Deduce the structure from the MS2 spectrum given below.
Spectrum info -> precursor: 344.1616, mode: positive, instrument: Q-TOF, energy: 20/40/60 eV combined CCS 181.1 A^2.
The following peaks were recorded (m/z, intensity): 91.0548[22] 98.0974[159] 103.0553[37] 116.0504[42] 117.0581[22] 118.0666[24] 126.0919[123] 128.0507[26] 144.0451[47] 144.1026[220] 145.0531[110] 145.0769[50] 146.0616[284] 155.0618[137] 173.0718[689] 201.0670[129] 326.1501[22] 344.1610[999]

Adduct [M+H]+ -> M = 344.1616 - 1.0073 = 343.1543 Da
Mass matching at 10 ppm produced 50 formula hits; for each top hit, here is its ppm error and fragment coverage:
C9H23FN7O4P +2.9 ppm, 91%
C18H21N3O4 +3.3 ppm, 100%
C16H18FN7O -4.0 ppm, 89%
Looks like C18H21N3O4 is the answer: fragments fit, +3.3 ppm, RDBE 10.
Fragment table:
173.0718 C10H9N2O+, loss of C8H13NO3
155.0618 C10H7N2+, loss of C8H15NO4
146.0616 C9H8NO+, loss of C9H14N2O3
144.1026 C7H14NO2+, loss of C11H8N2O2
98.0974 C6H12N+, loss of C12H10N2O4
Matched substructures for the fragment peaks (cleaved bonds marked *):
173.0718 *Cc1nn(C)c(=O)c2ccccc12
144.1026 *N1CC(C)CC(C(=O)O)C1
98.0974 *C1CC(C)CN(*)C1
The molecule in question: 5-methyl-1-[2-(3-methyl-4-oxo-3,4-dihydrophthalazin-1-yl)acetyl]piperidine-3-carboxylic acid (C18H21N3O4), SMILES CC1CC(C(=O)O)CN(C(=O)Cc2nn(C)c(=O)c3ccccc23)C1.
